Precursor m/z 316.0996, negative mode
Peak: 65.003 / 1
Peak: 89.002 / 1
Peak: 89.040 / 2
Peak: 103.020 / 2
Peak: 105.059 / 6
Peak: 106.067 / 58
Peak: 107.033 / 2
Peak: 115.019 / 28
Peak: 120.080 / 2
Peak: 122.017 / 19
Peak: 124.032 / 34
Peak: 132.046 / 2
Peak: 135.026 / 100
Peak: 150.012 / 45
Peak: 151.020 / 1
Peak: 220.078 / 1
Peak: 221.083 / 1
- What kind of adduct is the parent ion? [M-H]-
- Formulas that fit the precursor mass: C17H16FNO4 (+1.7 ppm), C18H12FN5 (-2.5 ppm), C12H16F5NO3 (+5.8 ppm), C11H25FNO2PS2 (+6.4 ppm), C14H20FNO4S (-8.9 ppm); 53 CHNOPSFCl formulas within 10 ppm
- Give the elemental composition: C17H16FNO4
- Fragment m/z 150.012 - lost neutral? C9H12NO2
- Structure, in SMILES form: COc1ccc(CC(=O)Nc2ccc(C(=O)O)c(C)c2)cc1F
- Instrument: Bruker timsTOF Pro 2
- Which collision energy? 60 eV
- Collision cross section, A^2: 168.7
